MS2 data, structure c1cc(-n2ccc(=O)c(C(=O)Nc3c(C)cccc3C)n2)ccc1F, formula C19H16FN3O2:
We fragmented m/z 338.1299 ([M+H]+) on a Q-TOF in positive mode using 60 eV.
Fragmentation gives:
m/z;相対強度;帰属
77.0390;0.10;C6H5+
95.0295;0.19;C6H4F+
103.0548;0.13;C8H7+
105.0697;0.06;C8H9+
107.0296;0.32;
109.0454;0.11;C7H6F+
114.0343;0.14;C8H4N+
122.0406;0.06;
130.0656;0.18;C9H8N+
134.0406;1.00;
141.0454;0.12;
142.0536;0.35;
144.0816;0.06;
157.0770;0.14;
160.0439;0.43;C9H5FN2+
189.0462;0.18;C10H6FN2O+
